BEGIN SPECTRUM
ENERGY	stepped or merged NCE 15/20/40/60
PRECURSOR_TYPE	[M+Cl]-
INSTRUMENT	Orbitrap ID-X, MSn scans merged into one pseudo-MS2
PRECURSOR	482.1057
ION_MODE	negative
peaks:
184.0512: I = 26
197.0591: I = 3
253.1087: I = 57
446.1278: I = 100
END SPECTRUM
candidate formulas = C23H21N5O3S (-0.5 ppm), C15H20ClF6N7 (-2.2 ppm), C23H19ClFN7 (-2.6 ppm), C12H23F2N7O7S (+3.4 ppm); 119 CHNOPSFCl formulas within 5 ppm
formula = C23H21N5O3S
groups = benzene ring; piperazine; furan; pyrimidine
smiles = S=C(NCc1ccc2c(c1)OCO2)N1CCN(c2ncnc3c2oc2ccccc23)CC1
name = Amuvatinib
